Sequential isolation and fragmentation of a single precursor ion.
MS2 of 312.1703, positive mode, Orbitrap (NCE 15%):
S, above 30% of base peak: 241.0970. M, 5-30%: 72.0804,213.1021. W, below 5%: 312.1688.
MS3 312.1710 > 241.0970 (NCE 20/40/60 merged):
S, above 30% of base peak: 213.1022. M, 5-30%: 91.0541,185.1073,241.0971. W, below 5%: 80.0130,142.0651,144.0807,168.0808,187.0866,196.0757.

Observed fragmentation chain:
C18H22N3O2+ -(C4H9N)-> C14H13N2O2+
Fragmented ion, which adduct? [M+H]+. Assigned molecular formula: C18H21N3O2. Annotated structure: Cc1ccc(-c2ccc(=O)n(C(C)C(=O)N3CCCC3)n2)cc1.
